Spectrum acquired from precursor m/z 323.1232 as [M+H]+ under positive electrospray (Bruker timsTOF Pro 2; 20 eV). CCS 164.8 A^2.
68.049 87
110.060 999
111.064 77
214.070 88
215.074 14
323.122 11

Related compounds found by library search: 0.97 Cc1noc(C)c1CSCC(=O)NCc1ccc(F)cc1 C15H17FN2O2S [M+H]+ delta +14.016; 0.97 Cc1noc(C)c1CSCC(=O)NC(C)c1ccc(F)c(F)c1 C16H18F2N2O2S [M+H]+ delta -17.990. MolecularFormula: C16H19FN2O2S. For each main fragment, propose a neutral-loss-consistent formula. 214.070 C10H13FNOS+, 110.060 C6H8NO+, 68.049 C4H6N+. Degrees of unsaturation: 8. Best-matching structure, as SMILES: Cc1noc(C)c1CSCC(=O)NCCc1ccc(F)cc1. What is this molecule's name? 2-{[(3,5-dimethyl-1,2-oxazol-4-yl)methyl]sulfanyl}-N-[2-(4-fluorophenyl)ethyl]acetamide.
